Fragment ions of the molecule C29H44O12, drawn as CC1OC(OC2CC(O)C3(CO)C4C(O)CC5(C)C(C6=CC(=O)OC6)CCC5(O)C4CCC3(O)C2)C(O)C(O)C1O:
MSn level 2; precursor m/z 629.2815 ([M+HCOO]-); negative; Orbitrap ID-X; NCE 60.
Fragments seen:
59.0134  1.00 <C2H3O2->
69.0341  0.10 <C4H5O->
71.0134  0.13 <C3H3O2->
73.0290  0.12 <C3H5O2->
83.0134  0.11 <C4H3O2->
85.0291  0.14 <C4H5O2->
89.0240  0.12 <C3H5O3->
101.0240  0.06 <C4H5O3->
103.0397  0.07 <C4H7O3->
133.1018  0.06 <C10H13->
135.0812  0.17 <C9H11O->
149.0605  0.06 <C9H9O2->
161.0967  0.08 <C11H13O->
177.0552  0.07 <C10H9O3->
178.0631  0.09 <C10H10O3->
179.0708  0.30 <C10H11O3->
291.1743  0.08
309.1849  0.14
327.1952  0.08 <C21H27O3->
371.1849  0.24 <C22H27O5->
